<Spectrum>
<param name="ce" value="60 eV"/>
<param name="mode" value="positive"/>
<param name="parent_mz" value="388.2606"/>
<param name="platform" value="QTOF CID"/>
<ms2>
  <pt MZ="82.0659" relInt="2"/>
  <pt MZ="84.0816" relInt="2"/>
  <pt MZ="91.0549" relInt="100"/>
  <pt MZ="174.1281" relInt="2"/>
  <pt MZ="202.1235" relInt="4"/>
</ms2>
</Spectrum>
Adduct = [M+H]+
Candidate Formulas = C15H33N9OS (+1.2 ppm), C21H38ClNO3 (-1.8 ppm), C22H33N3O3 (+2.9 ppm), C12H31F2N9O3 (+4.0 ppm); 30 CHNOPSFCl formulas within 10 ppm
Formula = C22H33N3O3
Fragments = 202.1235 C13H16NO+, 91.0549 C7H7+
Smiles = COCCC(=O)N1CCC(NC(=O)C2CCN(Cc3ccccc3)CC2)CC1
Name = 1-benzyl-N-[1-(3-methoxypropanoyl)piperidin-4-yl]piperidine-4-carboxamide
